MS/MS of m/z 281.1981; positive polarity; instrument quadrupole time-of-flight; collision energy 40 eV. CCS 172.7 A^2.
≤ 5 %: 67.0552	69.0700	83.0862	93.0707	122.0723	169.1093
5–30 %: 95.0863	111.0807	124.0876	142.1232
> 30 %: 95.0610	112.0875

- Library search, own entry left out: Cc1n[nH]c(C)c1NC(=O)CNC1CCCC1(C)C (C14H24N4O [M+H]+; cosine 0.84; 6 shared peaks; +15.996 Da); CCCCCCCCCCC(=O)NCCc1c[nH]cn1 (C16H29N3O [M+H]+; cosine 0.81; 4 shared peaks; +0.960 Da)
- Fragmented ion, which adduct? [M+H]+
- Suggest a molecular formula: C14H24N4O2
- Present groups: amide; secondary amine; pyrazole
- Can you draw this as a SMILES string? Cc1n[nH]c(C)c1NC(=O)CNC(C)C1CCOCC1
